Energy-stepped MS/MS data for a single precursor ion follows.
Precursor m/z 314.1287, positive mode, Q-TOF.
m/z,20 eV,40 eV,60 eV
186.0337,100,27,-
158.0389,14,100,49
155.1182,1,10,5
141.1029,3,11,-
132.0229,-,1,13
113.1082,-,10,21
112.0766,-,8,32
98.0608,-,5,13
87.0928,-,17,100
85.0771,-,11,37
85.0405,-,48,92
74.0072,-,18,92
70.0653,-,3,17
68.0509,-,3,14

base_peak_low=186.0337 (C6H8N3O2S+); base_peak_high=87.0928 (C4H11N2+)
{"adduct": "[M+H]+", "fragments": "186.0337 C6H8N3O2S+, 158.0389 C5H8N3OS+, 141.1029 C7H13N2O+, 132.0229 C3H6N3OS+, 113.1082 C6H13N2+, 112.0766 C6H10NO+, 98.0608 C5H8NO+, 87.0928 C4H11N2+", "formula": "C12H19N5O3S", "smiles": "CC(=O)N1CCN(C(=O)C(C)Sc2n[nH]c(=O)n2C)CC1"}
